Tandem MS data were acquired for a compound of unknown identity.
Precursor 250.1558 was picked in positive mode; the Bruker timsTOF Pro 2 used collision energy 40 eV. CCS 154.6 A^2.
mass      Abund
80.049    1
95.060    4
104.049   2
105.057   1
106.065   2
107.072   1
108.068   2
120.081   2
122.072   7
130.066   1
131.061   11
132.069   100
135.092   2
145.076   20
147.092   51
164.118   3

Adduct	[M+H]+
Neutral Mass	249.1477
Precursor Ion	C13H20N3O2+
Fragments	147.092 C9H11N2+; 145.076 C9H9N2+; 132.069 C8H8N2+
Formula	C13H19N3O2
Rdbe	6
Groups	amide, methoxy, pyrimidine
Smiles	COCCC(=O)NC(c1nccc(C)n1)C1CC1
Name	N-[cyclopropyl(4-methylpyrimidin-2-yl)methyl]-3-methoxypropanamide
